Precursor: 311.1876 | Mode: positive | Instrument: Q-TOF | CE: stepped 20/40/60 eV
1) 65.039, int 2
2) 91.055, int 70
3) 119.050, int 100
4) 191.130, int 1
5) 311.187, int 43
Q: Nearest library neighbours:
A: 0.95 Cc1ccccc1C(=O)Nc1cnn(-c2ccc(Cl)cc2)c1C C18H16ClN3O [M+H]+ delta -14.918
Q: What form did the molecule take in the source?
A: [M+H]+
Q: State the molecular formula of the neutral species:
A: C18H22N4O
Q: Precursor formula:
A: C18H23N4O+
Q: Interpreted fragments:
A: 119.050 C8H7O+, 91.055 C7H7+
Q: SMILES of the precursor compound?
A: Cc1ccccc1C(=O)N1CCC(c2n[nH]c(C3CC3)n2)CC1
Q: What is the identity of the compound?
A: 4-(5-cyclopropyl-1H-1,2,4-triazol-3-yl)-1-(2-methylbenzoyl)piperidine
